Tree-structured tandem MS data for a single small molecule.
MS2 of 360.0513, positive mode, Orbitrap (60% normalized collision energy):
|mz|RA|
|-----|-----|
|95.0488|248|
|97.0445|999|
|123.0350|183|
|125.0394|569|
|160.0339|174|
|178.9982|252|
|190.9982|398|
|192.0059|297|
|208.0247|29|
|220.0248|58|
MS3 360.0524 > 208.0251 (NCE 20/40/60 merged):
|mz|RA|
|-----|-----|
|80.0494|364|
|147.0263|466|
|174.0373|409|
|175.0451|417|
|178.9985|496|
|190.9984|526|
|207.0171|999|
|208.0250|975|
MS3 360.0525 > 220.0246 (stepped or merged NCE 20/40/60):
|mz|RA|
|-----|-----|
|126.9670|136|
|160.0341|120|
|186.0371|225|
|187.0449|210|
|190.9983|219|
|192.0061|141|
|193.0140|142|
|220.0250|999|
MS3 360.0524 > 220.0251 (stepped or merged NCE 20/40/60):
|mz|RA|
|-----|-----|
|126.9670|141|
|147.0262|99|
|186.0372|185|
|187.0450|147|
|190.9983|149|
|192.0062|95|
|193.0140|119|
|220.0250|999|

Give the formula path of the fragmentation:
C18H15FNO2S2+ -(C8H5FO2)-> C10H10NS2+
C18H15FNO2S2+ -(C7H5FO2)-> C11H10NS2+
C18H15FNO2S2+ -(C7H5FO2)-> C11H10NS2+
Q: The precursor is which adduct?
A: [M+H-H2O]+
Q: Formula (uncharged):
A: C18H16FNO3S2
Q: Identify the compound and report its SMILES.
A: O=C(COc1ccccc1F)NCC(O)c1ccc(-c2cccs2)s1
